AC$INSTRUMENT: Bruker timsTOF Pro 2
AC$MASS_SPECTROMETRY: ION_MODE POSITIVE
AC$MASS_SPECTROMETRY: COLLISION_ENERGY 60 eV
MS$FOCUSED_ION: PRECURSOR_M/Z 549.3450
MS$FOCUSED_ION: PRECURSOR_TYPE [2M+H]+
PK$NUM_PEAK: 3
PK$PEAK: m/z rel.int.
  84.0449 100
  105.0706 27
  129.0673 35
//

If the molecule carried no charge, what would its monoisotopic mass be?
274.1681
What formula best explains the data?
C16H22N2O2
Inferred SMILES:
Cc1ccccc1CC(C)(C)NC(=O)C1CCC(=O)N1
Best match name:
N-[2-methyl-1-(2-methylphenyl)propan-2-yl]-5-oxopyrrolidine-2-carboxamide
